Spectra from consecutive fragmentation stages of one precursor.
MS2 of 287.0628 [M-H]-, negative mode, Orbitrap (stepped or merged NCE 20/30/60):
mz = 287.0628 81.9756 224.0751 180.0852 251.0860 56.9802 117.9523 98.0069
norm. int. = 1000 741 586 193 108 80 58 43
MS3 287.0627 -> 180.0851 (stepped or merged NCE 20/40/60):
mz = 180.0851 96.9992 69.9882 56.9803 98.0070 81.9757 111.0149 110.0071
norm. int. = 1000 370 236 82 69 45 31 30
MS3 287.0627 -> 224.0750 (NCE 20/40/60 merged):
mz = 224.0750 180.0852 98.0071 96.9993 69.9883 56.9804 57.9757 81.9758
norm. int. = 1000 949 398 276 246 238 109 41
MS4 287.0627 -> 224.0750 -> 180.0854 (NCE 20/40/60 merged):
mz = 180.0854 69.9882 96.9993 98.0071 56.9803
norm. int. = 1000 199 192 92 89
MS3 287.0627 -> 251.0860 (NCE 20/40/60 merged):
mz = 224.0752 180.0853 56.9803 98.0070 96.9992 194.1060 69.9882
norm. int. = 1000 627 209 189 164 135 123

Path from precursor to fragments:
C12H16ClN2O2S- -(CH2ClN)-> C11H14NO2S- -(CO2)-> C10H14NS-
C12H16ClN2O2S- -(ClH)-> C12H15N2O2S-
Formula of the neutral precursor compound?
C12H17ClN2O2S
Structure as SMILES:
CCC1(C(=O)O)CCN(Cc2ncc(Cl)s2)CC1
